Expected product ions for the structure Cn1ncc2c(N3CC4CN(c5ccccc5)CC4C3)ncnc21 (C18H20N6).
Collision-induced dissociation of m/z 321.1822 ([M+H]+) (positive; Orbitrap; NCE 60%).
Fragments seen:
strong (30-100%): 120.081 [C8H10N+]; 135.066 [C6H7N4+]
medium (5-30%): 44.049 [C2H6N+]; 106.065 [C7H8N+]; 144.081 [C10H10N+]; 162.077 [C7H8N5+]; 170.097 [C12H12N+]; 176.093 [C8H10N5+]
